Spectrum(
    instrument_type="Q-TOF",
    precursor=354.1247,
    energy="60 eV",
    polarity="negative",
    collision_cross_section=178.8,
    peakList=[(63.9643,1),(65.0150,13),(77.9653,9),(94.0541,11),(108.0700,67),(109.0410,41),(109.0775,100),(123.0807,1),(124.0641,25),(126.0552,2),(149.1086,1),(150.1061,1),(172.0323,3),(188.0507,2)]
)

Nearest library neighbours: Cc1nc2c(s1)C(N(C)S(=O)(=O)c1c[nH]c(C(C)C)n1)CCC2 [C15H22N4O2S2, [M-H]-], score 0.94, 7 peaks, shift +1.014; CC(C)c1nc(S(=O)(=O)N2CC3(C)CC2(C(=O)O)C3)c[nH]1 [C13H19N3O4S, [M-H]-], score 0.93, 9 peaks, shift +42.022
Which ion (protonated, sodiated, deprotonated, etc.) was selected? [M-H]-
Predicted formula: C14H21N5O4S
Annotation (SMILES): Cc1noc(C2CCC(CNS(=O)(=O)c3c[nH]c(C(C)C)n3)O2)n1
